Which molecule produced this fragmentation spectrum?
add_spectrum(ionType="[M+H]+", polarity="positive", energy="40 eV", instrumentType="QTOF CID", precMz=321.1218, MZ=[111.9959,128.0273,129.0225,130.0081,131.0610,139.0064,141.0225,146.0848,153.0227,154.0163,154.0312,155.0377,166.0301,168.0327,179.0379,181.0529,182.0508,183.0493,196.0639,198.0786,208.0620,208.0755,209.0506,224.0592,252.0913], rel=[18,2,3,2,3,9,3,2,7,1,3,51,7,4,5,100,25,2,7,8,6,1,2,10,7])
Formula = C14H17ClN6O
Groups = amide, pyridine, piperazine, aryl chloride
Smiles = O=C(CCn1ccnn1)N1CCN(c2ccc(Cl)cn2)CC1
Name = 1-[4-(5-chloropyridin-2-yl)piperazin-1-yl]-3-(1H-1,2,3-triazol-1-yl)propan-1-one
